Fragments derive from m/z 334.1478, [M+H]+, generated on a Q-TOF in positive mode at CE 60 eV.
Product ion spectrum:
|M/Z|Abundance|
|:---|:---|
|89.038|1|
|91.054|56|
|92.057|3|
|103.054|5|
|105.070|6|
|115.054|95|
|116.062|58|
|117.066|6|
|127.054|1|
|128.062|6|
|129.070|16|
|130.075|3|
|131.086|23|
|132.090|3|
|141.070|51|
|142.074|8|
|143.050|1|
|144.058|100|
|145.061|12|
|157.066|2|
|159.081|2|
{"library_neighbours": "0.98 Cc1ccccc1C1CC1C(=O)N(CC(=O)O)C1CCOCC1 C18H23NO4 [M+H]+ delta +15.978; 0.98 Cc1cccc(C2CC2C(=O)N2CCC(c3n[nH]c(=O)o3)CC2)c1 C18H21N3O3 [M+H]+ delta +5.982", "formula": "C18H23NO3S", "fragments": "144.058 C10H8O+; 141.070 C11H9+; 131.086 C10H11+; 129.070 C10H9+; 128.062 C10H8+; 116.062 C9H8+; 115.054 C9H7+; 91.054 C7H7+", "rdbe": "8", "smiles": "C=CCN(C(=O)C1CC1c1cccc(C)c1)C1CCS(=O)(=O)C1"}
